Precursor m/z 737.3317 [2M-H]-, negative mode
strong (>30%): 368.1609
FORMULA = C20H23N3O4
FRAGMENTS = 368.1609 C20H22N3O4-
INSTRUMENT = Bruker timsTOF Pro 2
COLLISION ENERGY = 40 eV
CCS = 261.1
